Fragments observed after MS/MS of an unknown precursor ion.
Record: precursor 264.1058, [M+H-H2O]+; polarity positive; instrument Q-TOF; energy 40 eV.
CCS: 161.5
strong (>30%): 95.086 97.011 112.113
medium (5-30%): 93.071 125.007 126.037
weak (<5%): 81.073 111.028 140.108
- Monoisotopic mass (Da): 281.1086
- Precursor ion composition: C14H18NO2S+
- Interpreted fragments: 112.113 C7H14N+, 97.011 C5H5S+, 95.086 C7H11+
- Looking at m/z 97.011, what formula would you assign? C5H5S+
- Interpret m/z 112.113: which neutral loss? C7H4O2S
- Suggest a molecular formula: C14H19NO3S
- What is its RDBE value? 6
- Which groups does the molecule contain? carboxylic acid, amide, thiophene
- Give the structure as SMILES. O=C(Cc1ccsc1)NCC1(C(=O)O)CCCCC1
